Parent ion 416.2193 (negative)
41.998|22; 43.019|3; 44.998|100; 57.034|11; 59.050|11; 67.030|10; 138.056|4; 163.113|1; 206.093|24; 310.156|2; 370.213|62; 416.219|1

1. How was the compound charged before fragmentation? [M+HCOO]-
2. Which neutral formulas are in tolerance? C21H29N3O3 (+0.6 ppm), C14H35ClN5O2P (-1.6 ppm), C18H36ClF2NS (-3.8 ppm); 21 CHNOPSFCl formulas within 5 ppm
3. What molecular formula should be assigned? C21H29N3O3
4. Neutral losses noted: CH2O2 (formic acid from the adduct) to 370.213
5. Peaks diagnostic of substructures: 41.998 = cyanate
6. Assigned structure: CC(C)OCc1ccccc1CC(=O)NC1CC(Cn2cccn2)CC1O
7. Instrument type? Orbitrap ID-X, MSn scans merged into one pseudo-MS2
8. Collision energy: merged NCE 15/20/40/60
